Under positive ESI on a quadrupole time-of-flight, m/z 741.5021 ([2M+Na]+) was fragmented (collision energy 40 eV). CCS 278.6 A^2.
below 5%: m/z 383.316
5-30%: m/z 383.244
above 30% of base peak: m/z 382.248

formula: C21H33N3O2
